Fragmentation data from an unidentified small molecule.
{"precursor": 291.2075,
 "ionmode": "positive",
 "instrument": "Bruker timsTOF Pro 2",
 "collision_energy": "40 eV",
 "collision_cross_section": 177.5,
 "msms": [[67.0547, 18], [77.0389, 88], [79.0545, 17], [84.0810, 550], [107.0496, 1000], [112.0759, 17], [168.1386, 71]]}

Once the [M+H]+ adduct is accounted for, M = 291.2075 - 1.0073 = 290.2002 Da.
Got 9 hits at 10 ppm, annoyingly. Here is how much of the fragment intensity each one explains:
C10H26N8S +0.4 ppm, 95%
C17H26N2O2 +2.7 ppm, 100%
C12H27ClN6 +5.7 ppm, 94%
C12H24F2N6 -9.7 ppm, 38%
On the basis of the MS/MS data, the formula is C17H26N2O2 (+2.7 ppm; 6 rings and double bonds).
Can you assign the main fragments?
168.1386 C10H18NO+, loss of C7H9NO
107.0496 C7H7O+, loss of C10H20N2O; hydroxybenzyl
84.0810 C5H10N+, loss of C12H17NO2
77.0389 C6H5+, loss of C11H22N2O2; phenyl
Fragmentation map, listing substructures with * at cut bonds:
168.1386 *C1(C(=O)NCC(C)C)CCCC1
107.0496 *Cc1ccc(O)cc1
84.0810 *NC1(*)CCCC1
77.0389 *c1ccc(*)cc1
Assigned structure CC(C)CNC(=O)C1(NCc2ccc(O)cc2)CCCC1; molecular formula C17H26N2O2.
